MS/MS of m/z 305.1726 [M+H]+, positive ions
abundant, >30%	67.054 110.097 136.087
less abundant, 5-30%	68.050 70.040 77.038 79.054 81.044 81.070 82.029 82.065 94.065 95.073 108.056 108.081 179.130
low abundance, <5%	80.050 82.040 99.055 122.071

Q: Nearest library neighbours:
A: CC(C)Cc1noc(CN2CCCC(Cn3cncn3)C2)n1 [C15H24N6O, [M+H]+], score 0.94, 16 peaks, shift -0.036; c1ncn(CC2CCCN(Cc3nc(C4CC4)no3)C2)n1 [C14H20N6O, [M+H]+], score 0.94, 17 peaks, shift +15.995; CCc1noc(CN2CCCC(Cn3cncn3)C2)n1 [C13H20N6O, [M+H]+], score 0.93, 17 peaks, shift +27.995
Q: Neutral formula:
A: C14H20N6O2
Q: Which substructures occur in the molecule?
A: amide, tertiary amine, piperidine
Q: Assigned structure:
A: Cc1cc(NC(=O)CN2CCCC(Cn3cncn3)C2)on1
Q: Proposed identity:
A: N-(3-methyl-1,2-oxazol-5-yl)-2-{3-[(1H-1,2,4-triazol-1-yl)methyl]piperidin-1-yl}acetamide
Q: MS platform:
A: Bruker timsTOF Pro 2
Q: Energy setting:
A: 60 eV
Q: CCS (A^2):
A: 172.5
